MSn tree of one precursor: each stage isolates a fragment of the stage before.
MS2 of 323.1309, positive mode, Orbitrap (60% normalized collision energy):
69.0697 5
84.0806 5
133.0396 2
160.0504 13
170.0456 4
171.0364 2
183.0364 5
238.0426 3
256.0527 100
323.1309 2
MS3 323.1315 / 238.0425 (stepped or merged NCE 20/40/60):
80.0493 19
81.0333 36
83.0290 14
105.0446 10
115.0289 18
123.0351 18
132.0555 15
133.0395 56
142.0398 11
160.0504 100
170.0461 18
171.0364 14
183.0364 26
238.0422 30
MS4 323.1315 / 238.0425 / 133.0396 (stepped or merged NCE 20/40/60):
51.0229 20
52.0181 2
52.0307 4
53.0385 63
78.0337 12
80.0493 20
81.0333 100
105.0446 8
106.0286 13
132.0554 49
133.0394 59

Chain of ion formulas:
C15H17F2N4O2+, minus C5H11N gives C10H6F2N3O2+
{"adduct": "[M+H]+", "formula": "C15H16F2N4O2", "smiles": "c1cc(OC(F)F)ccc1-n1cnc(C(=O)N2CCCCC2)n1"}
